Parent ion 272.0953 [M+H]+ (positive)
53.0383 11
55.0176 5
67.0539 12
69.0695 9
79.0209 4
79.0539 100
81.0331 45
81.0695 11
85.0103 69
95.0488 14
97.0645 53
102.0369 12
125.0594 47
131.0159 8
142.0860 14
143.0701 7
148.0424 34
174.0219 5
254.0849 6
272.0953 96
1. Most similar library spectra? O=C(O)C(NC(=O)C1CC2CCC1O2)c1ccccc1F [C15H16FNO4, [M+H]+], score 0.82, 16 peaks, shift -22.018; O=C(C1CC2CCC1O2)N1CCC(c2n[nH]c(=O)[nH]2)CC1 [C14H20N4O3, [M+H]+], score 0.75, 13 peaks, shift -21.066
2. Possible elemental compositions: C12H17NO4S (+0.7 ppm), C15H14ClN3 (+1.5 ppm), C7H12F3N5O3 (-4.4 ppm); 12 CHNOPSFCl formulas within 5 ppm
3. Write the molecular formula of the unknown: C12H17NO4S
4. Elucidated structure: N(C(=O)C1CC2CCC1O2)C1CSC(C(=O)O)C1
5. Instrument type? Orbitrap ID-X
6. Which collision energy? merged NCE 20/30/60
